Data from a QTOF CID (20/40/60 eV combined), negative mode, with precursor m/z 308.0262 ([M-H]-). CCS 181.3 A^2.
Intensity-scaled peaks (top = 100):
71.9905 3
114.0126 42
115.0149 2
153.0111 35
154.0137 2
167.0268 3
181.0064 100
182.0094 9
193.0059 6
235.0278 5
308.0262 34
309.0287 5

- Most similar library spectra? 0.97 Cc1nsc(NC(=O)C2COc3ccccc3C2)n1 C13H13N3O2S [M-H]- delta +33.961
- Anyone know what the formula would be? C13H12ClN3O2S
- Any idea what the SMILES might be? Cc1nsc(NC(=O)C2COc3ccc(Cl)cc3C2)n1
